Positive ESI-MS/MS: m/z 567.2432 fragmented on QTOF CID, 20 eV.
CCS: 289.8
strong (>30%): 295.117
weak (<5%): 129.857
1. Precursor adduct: [2M+Na]+
2. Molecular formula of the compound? C14H16N4O2
3. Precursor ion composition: C28H32N8NaO4+
